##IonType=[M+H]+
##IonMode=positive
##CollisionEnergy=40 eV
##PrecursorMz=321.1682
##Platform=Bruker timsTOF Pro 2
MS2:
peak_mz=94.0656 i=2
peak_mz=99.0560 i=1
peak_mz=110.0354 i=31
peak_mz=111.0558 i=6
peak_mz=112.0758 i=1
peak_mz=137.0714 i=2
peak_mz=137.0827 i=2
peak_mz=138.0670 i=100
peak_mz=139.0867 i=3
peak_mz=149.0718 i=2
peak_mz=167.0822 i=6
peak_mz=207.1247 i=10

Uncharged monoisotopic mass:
320.1597
Determine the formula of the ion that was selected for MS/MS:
C14H21N6O3+
Which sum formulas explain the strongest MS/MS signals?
207.1247 C10H15N4O+, 167.0822 C8H11N2O2+, 138.0670 C6H8N3O+, 111.0558 C5H7N2O+, 110.0354 C4H4N3O+
Can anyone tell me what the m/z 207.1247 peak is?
C10H15N4O+
How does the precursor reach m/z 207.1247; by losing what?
C4H6N2O2
Composition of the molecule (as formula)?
C14H20N6O3
Total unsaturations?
8
Contained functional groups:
amide, pyrazole
2D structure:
CCn1nc(C)c(C(=O)NC2COCC2Oc2cnn(C)c2)n1
